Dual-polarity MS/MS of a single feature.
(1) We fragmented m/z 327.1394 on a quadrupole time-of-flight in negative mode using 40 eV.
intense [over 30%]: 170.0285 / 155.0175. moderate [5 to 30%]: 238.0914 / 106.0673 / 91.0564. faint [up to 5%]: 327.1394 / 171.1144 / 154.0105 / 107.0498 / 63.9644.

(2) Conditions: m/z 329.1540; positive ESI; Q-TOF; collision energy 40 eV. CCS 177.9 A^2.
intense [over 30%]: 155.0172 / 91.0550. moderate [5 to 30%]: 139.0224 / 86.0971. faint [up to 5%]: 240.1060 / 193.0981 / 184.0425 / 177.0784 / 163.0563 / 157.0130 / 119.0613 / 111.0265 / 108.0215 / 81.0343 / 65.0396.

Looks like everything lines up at 328.1467 from 327.1394 as [M-H]-, 328.1467 from 329.1540 as [M+H]+ neutral.
Which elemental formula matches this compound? C15H24N2O4S. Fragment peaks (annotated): from the [M-H]- precursor, 238.0914 C12H16NO2S-; 170.0285 C7H8NO2S-; 155.0175 C7H7O2S-; 106.0673 C7H8N-; 91.0564 C7H7-. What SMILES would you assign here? Cc1ccc(S(=O)(=O)NC(CC(C)C)C(=O)NCCO)cc1. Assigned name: N-(2-hydroxyethyl)-4-methyl-2-(4-methylbenzenesulfonamido)pentanamide.
